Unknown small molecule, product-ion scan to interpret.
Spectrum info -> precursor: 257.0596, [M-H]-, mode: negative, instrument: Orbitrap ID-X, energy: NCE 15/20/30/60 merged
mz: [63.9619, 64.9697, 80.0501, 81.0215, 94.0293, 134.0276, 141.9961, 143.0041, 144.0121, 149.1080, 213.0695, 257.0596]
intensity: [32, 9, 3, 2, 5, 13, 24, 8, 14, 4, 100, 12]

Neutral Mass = 258.0674
Precursor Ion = C10H13N2O4S-
Fragments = 213.0695 C9H13N2O2S-; 144.0121 C5H6NO2S-; 141.9961 C5H4NO2S-; 134.0276 C4H8NO2S-; 63.9619 O2S-
Neutral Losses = CO2 (carbon dioxide) to 213.0695
Formula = C10H14N2O4S
Rdbe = 5
Groups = carboxylic acid; sulfonamide; pyrrolidine
Smiles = Cn1cc(S(=O)(=O)N2CCCC2)cc1C(=O)O
